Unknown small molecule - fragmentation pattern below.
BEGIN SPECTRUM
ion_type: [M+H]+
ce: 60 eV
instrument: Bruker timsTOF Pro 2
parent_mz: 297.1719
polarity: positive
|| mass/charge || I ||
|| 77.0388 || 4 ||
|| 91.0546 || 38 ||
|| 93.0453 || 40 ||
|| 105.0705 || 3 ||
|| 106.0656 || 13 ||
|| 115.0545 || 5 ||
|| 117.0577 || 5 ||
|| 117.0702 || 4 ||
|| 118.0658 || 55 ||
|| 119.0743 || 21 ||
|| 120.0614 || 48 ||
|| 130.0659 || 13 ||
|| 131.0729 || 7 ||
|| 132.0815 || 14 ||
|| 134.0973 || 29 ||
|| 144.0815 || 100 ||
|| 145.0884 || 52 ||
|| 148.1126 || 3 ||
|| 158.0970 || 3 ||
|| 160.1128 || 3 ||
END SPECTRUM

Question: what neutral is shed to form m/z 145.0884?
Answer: C7H10N3O
Question: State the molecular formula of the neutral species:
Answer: C17H20N4O
Question: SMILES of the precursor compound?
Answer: Cc1cnc(C(=O)N2Cc3ccccc3N(C)CC2C)cn1
